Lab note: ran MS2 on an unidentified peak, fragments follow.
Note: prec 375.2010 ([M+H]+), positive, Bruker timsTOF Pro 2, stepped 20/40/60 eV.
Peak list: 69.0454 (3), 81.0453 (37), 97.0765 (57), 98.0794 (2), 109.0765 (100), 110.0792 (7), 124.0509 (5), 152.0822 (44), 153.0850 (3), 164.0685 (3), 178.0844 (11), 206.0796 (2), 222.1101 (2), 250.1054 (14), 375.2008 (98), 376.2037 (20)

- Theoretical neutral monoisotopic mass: 374.1930
- Formula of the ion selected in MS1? C17H26F3N4O2+
- What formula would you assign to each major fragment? 152.0822 C7H10N3O+, 109.0765 C6H9N2+, 97.0765 C5H9N2+
- Write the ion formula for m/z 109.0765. C6H9N2+
- Identify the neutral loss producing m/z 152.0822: C10H16F3NO
- Formula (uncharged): C17H25F3N4O2
- Equivalents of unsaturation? 6
- Structural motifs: urea; piperidine; pyrazole; trifluoromethyl
- Resolved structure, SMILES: CCn1cc(CNC(=O)N2CCC(C(F)(F)F)C3(CCOCC3)C2)cn1
